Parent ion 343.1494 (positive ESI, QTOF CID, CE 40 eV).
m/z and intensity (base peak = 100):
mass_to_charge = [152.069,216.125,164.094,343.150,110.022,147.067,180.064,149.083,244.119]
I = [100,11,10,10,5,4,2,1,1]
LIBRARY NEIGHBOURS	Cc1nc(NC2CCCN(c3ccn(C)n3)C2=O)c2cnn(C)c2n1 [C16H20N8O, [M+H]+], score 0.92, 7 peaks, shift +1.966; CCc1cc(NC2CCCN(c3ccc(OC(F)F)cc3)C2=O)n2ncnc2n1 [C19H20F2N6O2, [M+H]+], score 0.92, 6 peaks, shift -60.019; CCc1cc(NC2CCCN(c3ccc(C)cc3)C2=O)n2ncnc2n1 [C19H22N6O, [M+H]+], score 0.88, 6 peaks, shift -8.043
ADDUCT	[M+H]+
FORMULA	C14H17F3N6O
SMILES	Cc1nc(NC2CCCN(CC(F)(F)F)C2=O)c2cnn(C)c2n1
